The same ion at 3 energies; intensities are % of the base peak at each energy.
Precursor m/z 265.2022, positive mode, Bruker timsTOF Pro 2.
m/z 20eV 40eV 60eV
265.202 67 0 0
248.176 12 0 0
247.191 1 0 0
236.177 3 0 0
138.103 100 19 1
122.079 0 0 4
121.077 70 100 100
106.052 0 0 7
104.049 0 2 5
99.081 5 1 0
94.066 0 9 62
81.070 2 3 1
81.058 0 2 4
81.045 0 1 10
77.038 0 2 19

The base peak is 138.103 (C7H12N3+) when the collision energy is low and 121.077 (C7H9N2+) when it is high.
Ion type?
[M+H]+
What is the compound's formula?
C14H24N4O
Any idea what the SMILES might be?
CC(C)CC(CN)C(=O)NC1CCc2[nH]ncc2C1
